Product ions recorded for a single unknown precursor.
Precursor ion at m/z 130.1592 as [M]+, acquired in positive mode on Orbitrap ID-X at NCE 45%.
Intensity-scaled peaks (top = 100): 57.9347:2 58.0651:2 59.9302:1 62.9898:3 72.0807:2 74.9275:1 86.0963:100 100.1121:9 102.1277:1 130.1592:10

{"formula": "C8H20N+", "class": "Organic nitrogen compounds > Organonitrogen compounds > Quaternary ammonium salts", "groups": "quaternary ammonium", "smiles": "CC[N+](CC)(CC)CC", "name": "Tetraethylammonium"}
